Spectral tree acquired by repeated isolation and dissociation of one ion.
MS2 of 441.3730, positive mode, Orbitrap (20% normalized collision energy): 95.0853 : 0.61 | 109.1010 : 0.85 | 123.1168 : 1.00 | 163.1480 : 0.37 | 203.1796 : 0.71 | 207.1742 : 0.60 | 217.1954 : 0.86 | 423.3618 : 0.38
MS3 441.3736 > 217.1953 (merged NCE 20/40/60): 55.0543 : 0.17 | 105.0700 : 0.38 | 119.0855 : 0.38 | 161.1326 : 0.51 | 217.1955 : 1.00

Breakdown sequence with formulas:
C30H49O2+ -(C14H24O2)-> C16H25+
- Which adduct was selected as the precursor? [M+H-2H2O]+
- What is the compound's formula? C30H52O4
- Can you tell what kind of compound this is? Prenol lipids / Triterpenoids
- Can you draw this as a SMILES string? CC(C)=CCCC(C)(O)C1CCC2(C)C1C(O)CC1C3(C)CCC(O)C(C)(C)C3C(O)CC12C
- What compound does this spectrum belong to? Protopanaxatriol
